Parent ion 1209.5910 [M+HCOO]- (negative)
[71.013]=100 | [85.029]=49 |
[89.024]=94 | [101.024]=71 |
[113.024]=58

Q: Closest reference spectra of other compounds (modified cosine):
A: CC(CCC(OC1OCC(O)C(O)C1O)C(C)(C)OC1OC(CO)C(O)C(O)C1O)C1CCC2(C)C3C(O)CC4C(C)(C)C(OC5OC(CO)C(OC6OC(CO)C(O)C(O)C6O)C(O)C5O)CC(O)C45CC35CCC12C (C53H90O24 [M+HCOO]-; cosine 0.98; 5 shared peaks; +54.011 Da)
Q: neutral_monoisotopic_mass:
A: 1164.5928
Q: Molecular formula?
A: C56H92O25
Q: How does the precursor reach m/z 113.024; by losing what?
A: C52H88O24
Q: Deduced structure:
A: CC1CCC2(OC1)OC1CC3C4CC=C5CC(OCCC(COC6OC(CO)C(OC7OC(CO)C(O)C(O)C7O)C(O)C6O)COC6OC(CO)C(OC7OC(CO)C(O)C(O)C7O)C(O)C6O)CCC5(C)C4CCC3(C)C1C2C
Q: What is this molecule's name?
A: Glyco-diosgenin
Q: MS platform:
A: Orbitrap ID-X
Q: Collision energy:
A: NCE 60%
